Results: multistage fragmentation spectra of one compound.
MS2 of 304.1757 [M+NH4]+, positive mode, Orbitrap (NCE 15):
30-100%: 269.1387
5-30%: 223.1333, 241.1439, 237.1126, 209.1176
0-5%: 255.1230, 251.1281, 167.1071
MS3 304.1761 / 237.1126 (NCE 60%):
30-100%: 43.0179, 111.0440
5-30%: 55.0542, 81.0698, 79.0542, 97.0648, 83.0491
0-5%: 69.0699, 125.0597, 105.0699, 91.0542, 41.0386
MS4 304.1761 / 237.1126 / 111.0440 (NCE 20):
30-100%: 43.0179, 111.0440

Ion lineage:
C14H26NO6+, minus CH9NO2 gives C13H17O4+, minus C7H10O2 gives C6H7O2+
1. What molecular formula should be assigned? C14H22O6
2. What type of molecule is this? Lipids and lipid-like molecules > Fatty Acyls > Fatty alcohols
3. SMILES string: O=C(OC)C(C)(CC)C(=O)CC1C(=O)OC(C)(O)C1C
4. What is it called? methyl 2-ethyl-4-[(3R,4R,5S)-5-hydroxy-4,5-dimethyl-2-oxooxolan-3-yl]-2-methyl-3-oxobutanoate
